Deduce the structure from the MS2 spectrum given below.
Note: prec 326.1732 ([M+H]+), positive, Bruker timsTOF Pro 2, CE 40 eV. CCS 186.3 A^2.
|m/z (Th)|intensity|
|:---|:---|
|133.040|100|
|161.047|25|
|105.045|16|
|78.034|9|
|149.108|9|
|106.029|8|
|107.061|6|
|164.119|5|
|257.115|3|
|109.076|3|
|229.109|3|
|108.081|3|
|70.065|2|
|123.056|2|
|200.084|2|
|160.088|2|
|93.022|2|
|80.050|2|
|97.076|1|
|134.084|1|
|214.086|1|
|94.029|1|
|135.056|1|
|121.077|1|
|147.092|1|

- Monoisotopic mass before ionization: 325.1651
- Report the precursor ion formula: C16H20N7O+
- Empirical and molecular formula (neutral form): C16H19N7O
- What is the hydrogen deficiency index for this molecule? 11
- Proper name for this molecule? 3,5-dimethyl-4-(1-{3-methyl-3H-[1,2,3]triazolo[4,5-b]pyridine-6-carbonyl}pyrrolidin-2-yl)-1H-pyrazole
- Connectivity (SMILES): Cc1n[nH]c(C)c1C1CCCN1C(=O)c1cnc2c(c1)nnn2C
